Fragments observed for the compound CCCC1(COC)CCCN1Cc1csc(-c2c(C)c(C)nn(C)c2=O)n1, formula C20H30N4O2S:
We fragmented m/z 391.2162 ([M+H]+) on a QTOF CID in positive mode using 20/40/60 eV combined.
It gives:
124.113 2
164.083 57
203.028 3
206.076 9
219.047 2
234.071 100
236.086 2
359.191 27
391.217 82
CCS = 193.5
